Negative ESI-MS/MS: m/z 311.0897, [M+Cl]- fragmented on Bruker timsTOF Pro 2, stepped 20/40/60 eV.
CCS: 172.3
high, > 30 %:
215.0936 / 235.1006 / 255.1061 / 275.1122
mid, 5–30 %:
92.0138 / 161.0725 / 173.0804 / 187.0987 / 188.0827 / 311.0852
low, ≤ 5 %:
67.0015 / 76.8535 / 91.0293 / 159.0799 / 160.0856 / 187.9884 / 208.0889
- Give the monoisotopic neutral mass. 276.1198
- Give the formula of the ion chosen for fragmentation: C11H15ClF3N4O-
- Give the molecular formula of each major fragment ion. 275.1122 C11H14F3N4O-; 255.1061 C11H13F2N4O-; 235.1006 C11H12FN4O-
- What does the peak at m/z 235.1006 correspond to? C11H12FN4O-
- Precursor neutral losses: ClH (hydrogen chloride) to 275.1122
- Determine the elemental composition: C11H15F3N4O
- Sum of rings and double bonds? 5
- What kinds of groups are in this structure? amide; secondary amine; pyrrolidine; pyrazole; trifluoromethyl
- SMILES: C1(C(F)(F)F)CNCC1C(=O)NCc1ccnn1C
